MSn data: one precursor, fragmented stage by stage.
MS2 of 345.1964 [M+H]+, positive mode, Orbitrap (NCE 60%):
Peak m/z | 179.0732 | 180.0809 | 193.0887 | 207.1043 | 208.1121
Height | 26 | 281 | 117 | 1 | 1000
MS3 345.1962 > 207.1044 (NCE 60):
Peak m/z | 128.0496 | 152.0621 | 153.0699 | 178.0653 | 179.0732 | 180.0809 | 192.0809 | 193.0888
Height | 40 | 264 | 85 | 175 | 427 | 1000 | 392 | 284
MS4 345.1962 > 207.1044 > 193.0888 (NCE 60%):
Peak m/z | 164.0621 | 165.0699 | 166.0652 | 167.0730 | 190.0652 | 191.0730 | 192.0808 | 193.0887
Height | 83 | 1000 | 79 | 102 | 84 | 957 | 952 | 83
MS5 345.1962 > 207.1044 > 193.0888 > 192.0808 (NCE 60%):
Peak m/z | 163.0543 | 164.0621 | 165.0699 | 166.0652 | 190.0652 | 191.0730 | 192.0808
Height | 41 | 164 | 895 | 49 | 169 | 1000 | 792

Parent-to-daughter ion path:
C23H25N2O+ -(C8H12NO)-> C15H13N+ -(CH2)-> C14H11N+ -(H)-> C14H10N+
{"formula": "C23H24N2O", "smiles": "CCn1c2ccccc2c2cc(CNCc3ccccc3OC)ccc21", "name": "HLCL-61"}
